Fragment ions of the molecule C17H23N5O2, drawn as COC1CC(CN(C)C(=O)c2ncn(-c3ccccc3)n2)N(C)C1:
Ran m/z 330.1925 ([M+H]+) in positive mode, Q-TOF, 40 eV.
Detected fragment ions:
185.0831(4) C10H9N4+
172.0513(12) C9H6N3O+
128.1076(100) C7H14NO+
114.0921(5) C6H12NO+
96.0815(39) C6H10N+
94.0657(13) C6H8N+
85.0656(4) C5H9O+
82.0658(8) C5H8N+
81.0581(6) C5H7N+
79.0555(3) C6H7+
CCS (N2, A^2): 180.4
